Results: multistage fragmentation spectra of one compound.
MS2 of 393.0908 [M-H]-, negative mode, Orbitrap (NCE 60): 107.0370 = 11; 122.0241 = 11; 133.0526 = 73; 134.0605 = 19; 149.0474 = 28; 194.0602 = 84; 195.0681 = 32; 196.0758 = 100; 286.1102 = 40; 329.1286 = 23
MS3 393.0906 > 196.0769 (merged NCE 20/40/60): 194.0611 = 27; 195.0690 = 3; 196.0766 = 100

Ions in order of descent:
C21H17N2O4S- -(C8H7NO3S)-> C13H10NO-
- Top-ranked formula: C21H18N2O4S
- Inferred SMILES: CC(=O)Nc1ccc(S(=O)(=O)Nc2ccc(C(=O)c3ccccc3)cc2)cc1
